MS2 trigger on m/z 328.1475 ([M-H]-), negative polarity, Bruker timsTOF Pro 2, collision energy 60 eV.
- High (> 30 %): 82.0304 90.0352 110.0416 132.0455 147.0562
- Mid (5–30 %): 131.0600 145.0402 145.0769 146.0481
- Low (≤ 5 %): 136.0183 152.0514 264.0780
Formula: C18H20FN3O2
Smiles: CCNc1cc(C)ccc1NC(=O)c1cc(NC(C)=O)ccc1F
